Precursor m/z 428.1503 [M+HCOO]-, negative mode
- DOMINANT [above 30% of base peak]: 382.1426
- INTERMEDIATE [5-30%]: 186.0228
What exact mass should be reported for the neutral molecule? 383.1515
Provide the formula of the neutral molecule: C17H25N3O5S
What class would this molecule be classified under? Benzene and substituted derivatives / Benzenesulfonamides
Compound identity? Veralipride
Resolved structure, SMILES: C=CCN1CCCC1CNC(=O)c1cc(S(N)(=O)=O)cc(OC)c1OC
MS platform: Orbitrap ID-X
Energy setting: NCE 20
